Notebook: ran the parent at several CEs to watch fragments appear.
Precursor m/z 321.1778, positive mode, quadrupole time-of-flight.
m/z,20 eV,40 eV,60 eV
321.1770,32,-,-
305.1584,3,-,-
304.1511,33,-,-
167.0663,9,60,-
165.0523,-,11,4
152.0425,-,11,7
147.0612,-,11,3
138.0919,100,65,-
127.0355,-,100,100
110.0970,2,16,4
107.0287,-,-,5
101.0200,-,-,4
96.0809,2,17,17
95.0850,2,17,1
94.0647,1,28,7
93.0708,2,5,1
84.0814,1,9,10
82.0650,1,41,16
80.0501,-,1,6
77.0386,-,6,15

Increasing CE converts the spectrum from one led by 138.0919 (C8H12NO+) to one led by 127.0355 (C7H5F2+).
Question: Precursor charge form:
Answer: [M+H]+
Question: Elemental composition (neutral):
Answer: C18H22F2N2O
Question: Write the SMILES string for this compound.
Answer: O=C1CCC(NC2CC(c3cc(F)cc(F)c3)C2)C2(CCC2)N1
